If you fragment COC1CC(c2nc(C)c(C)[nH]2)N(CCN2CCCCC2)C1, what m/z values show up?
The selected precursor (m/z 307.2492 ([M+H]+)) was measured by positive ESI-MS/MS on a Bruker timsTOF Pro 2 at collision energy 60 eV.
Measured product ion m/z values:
abundant (above 30% of base peak): [112.113]
less abundant (5-30%): [84.081 / 96.081 / 97.078 / 98.097 / 128.107 / 147.093]
low abundance (below 5%): [94.065 / 100.076 / 109.077 / 110.097]
Collision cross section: 172.4
